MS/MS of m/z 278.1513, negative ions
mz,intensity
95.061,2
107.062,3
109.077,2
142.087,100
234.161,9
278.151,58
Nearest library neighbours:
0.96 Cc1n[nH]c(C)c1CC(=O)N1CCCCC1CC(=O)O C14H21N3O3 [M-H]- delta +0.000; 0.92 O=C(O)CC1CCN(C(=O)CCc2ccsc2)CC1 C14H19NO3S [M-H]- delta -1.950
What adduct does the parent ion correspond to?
[M-H]-
Possible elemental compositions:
C14H21N3O3 (+1.0 ppm), C11H22FN3O4 (-3.1 ppm), C9H22ClN7O (+4.1 ppm), C14H21F4N (-8.7 ppm), C12H20F3N3O (+9.8 ppm); 11 CHNOPSFCl formulas within 10 ppm
Deduce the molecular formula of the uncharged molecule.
C14H21N3O3
Assign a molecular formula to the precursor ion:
C14H20N3O3-
Annotate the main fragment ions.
234.161 C13H20N3O-, 142.087 C7H12NO2-
Which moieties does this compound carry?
carboxylic acid, amide, pyrazole
Top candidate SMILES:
Cc1cc(C)n(CC(=O)NC2(C(=O)O)CCCCC2)n1
Instrument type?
Bruker timsTOF Pro 2
Collision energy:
20/40/60 eV combined
CCS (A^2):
171.3
